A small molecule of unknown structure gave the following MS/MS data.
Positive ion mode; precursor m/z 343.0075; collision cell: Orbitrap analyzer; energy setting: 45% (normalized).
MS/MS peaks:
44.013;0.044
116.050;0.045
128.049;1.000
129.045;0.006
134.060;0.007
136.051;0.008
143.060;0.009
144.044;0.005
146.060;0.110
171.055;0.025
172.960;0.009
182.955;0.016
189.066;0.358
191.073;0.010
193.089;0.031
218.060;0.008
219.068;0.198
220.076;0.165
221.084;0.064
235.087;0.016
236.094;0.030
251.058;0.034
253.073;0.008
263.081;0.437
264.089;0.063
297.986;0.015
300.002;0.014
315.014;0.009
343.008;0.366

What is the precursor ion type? [M+H]+
What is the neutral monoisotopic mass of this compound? 342.0004
Which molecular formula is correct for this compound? C16H11BrN2O2
Elucidated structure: NC(=O)c1cc(Oc2ccc(Br)cc2)nc2ccccc12
